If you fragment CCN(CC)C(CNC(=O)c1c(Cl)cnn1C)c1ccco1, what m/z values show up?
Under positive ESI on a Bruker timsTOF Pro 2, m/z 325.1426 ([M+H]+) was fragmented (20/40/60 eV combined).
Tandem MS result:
143.001 999 C5H4ClN2O+ / 252.054 449 C11H11ClN3O2+ / 74.097 67 C4H12N+ / 136.040 43 C7H6NO2+ / 184.028 36 C7H7ClN3O+ / 80.037 29 C4H4N2+ / 87.995 28
Ion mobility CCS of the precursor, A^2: 173.2
